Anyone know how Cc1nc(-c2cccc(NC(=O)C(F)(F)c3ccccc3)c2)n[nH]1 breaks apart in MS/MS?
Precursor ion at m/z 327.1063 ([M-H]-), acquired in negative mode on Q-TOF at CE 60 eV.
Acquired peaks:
above 30% of base peak	115.0299	156.0332	199.0630
5-30%	156.0561
CCS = 179.8
